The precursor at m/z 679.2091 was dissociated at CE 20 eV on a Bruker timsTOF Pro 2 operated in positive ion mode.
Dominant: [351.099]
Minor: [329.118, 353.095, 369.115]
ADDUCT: [2M+Na]+
FORMULA: C17H17ClN4O
